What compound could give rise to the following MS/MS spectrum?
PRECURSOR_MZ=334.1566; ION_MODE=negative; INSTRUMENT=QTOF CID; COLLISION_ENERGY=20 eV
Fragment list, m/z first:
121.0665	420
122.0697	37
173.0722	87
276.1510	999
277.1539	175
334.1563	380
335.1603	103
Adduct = [M-H]-
Formula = C20H21N3O2
Smiles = Cc1cccc(C)c1OCC(=O)Nc1cccc(-c2nccn2C)c1
